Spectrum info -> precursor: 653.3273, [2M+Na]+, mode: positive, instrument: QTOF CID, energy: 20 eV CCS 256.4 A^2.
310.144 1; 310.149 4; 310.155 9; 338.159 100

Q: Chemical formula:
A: C16H21N5O2
